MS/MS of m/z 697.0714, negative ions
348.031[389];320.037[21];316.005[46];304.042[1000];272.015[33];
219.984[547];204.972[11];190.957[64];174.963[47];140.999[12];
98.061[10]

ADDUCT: [2M-H]-
FORMULA: C13H16ClNO6S
FRAGMENTS: 316.005 C12H11ClNO5S-; 304.042 C12H15ClNO4S-; 272.015 C11H11ClNO3S-; 219.984 C7H7ClNO3S-; 190.957 C6H4ClO3S-; 174.963 C6H4ClO2S-
SMILES: COc1ccc(Cl)cc1S(=O)(=O)N1CCCC(O)(C(=O)O)C1
INSTRUMENT: Bruker timsTOF Pro 2
COLLISION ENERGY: 60 eV
CCS: 236.6
